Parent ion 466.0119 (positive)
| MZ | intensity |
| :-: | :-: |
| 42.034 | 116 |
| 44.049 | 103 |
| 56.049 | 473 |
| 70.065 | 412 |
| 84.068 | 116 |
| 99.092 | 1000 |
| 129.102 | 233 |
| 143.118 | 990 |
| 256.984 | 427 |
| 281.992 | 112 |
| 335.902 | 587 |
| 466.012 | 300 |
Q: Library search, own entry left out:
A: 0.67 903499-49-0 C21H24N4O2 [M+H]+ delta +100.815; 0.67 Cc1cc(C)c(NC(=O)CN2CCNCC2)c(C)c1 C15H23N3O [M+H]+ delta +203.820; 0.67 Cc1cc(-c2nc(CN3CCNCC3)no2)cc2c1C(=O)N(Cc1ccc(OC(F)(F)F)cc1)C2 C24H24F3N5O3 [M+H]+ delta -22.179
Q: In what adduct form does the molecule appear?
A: [M+H]+
Q: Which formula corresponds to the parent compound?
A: C19H21Br2N3O
Q: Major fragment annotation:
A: 335.902 C13H8Br2N+, 256.984 C13H8BrN+, 143.118 C7H15N2O+, 99.092 C5H11N2+, 56.049 C3H6N+
Q: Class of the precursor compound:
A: Benzenoids > Benzene and substituted derivatives > Biphenyls and derivatives
Q: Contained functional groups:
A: alcohol; secondary amine; tertiary amine; benzene ring; indole; piperazine; aryl bromide
Q: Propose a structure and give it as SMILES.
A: OC(CN1CCNCC1)Cn1c2ccc(Br)cc2c2cc(Br)ccc21
Q: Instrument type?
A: Orbitrap ID-X, MSn scans merged into one pseudo-MS2
Q: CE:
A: stepped or merged NCE 20/40/45/60
